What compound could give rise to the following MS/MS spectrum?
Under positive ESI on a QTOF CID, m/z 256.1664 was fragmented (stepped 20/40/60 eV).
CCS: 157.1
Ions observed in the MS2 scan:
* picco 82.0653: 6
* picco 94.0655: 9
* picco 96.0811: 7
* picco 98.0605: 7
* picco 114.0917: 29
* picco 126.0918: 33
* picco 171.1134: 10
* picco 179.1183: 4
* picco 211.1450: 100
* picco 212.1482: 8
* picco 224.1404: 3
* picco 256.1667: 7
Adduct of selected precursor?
[M+H]+
Which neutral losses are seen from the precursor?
CH3NO (formamide (or NH3 + CO)) to 211.1450
What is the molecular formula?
C12H21N3O3
Structure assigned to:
1-[2-(azetidin-1-yl)-2-oxoethyl]-2-(methoxymethyl)pyrrolidine-2-carboxamide
Structure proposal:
COCC1(C(N)=O)CCCN1CC(=O)N1CCC1
